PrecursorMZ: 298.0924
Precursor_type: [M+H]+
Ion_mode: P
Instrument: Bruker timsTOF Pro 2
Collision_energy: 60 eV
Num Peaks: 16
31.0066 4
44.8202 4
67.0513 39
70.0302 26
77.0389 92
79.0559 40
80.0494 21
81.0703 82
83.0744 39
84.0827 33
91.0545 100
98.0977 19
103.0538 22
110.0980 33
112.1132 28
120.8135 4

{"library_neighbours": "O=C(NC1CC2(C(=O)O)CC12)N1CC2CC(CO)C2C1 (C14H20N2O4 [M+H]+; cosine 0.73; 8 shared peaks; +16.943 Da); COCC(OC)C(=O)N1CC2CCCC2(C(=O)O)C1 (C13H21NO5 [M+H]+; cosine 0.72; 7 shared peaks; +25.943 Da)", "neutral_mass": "297.0846", "candidate_formulas": "C9H12ClN9O (-0.7 ppm), C9H11F4N5O2 (+0.8 ppm), C13H15NO7 (+0.9 ppm), C11H17F2NO4S (+1.6 ppm); 38 CHNOPSFCl formulas within 10 ppm", "formula": "C11H17F2NO4S", "smiles": "O=C(O)C1CCCN(S(=O)(=O)CC2CC(F)(F)C2)C1"}
